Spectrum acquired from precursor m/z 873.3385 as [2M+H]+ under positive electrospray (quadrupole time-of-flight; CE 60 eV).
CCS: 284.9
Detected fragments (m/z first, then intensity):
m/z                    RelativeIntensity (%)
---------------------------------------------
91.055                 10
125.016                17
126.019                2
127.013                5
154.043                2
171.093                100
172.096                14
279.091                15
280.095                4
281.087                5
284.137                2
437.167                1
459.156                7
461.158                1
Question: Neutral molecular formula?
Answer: C24H25ClN4O2
Question: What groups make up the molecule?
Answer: amide, lactam, benzene ring, pyrazole, aryl chloride
Question: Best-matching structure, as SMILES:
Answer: CN(Cc1cnn(Cc2ccccc2)c1)C(=O)C1CC(=O)N(Cc2ccccc2Cl)C1
Question: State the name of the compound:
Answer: N-[(1-benzyl-1H-pyrazol-4-yl)methyl]-1-[(2-chlorophenyl)methyl]-N-methyl-5-oxopyrrolidine-3-carboxamide
